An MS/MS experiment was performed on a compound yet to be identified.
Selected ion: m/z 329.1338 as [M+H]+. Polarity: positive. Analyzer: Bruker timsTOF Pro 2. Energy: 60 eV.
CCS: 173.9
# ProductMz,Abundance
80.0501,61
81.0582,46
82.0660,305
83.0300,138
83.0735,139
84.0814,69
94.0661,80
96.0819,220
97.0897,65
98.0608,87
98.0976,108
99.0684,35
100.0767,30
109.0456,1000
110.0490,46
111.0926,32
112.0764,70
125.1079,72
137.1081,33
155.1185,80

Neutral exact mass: 328.1257. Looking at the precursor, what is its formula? C15H22FN2O3S+. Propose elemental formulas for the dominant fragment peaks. 155.1185 C8H15N2O+, 125.1079 C7H13N2+, 109.0456 C7H6F+, 98.0976 C6H12N+, 98.0608 C5H8NO+, 96.0819 C6H10N+, 83.0735 C5H9N+, 82.0660 C5H8N+. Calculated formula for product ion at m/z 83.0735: C5H9N+. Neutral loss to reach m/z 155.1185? C7H7FO2S. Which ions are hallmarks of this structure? 109.0456 = fluorobenzyl; 84.0814 = tetrahydropyridinium (piperidine type). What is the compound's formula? C15H21FN2O3S. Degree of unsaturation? 6. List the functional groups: tertiary amine, sulfonamide, benzene ring, piperidine, morpholine, aryl fluoride. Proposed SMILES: Cc1ccc(F)cc1S(=O)(=O)N1CCOC2CCN(C)CC21.
